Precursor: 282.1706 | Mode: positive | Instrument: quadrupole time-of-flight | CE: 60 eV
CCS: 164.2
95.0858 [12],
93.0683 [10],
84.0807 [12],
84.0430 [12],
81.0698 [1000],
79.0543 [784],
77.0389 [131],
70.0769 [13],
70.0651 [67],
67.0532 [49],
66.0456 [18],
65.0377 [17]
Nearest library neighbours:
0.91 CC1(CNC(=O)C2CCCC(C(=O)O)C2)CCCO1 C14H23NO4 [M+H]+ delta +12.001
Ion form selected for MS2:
[M+H]+
neutral_monoisotopic_mass:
281.1627
Elemental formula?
C15H23NO4
Annotated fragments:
81.0698 C6H9+, 79.0543 C6H7+, 77.0389 C6H5+, 70.0651 C4H8N+, 67.0532 C5H7+
Proposed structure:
O=C(O)CCN(C(=O)C1CC=CCC1)C1CCOCC1
What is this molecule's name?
3-[1-(cyclohex-3-en-1-yl)-N-(oxan-4-yl)formamido]propanoic acid
